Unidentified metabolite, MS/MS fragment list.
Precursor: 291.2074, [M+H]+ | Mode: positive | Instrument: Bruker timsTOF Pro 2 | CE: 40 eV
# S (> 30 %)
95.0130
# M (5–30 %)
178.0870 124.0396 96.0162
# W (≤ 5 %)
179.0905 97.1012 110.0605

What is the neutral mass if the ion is [M+H]+? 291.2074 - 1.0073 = 290.2001 Da.
Of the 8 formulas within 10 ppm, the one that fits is C17H26N2O2 (+2.4 ppm, RDBE 6).
Fragment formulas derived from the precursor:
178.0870 C10H12NO2+, loss of C7H15N
124.0396 C6H6NO2+, loss of C11H21N
95.0130 C5H3O2+, loss of C12H24N2
Putative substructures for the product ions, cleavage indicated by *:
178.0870 *C1CCN(C(=O)c2ccoc2)CC1
95.0130 *C(=O)c1ccoc1
Structure: C1(NC2CCCCCC2)CCN(C(=O)c2ccoc2)CC1 (C17H26N2O2).
Other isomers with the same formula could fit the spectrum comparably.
